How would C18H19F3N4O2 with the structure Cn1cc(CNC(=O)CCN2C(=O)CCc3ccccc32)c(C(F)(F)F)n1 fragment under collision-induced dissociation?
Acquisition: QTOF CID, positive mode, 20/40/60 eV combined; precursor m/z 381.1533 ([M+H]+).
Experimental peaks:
strong (>30%): 132.0816 160.0763 163.0486 202.0866
medium (5-30%): 117.0578 148.0768 381.1539
weak (<5%): 115.0548
